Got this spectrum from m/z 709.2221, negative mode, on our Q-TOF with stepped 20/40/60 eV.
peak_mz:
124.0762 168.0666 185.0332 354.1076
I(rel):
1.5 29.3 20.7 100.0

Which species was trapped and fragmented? [2M-H]-. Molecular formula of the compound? C16H16F3N3O3. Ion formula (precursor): C32H31F6N6O6-. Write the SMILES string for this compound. O=C(NC1CCC(C(=O)O)CC1)c1c(C(F)(F)F)nc2ccccn12.
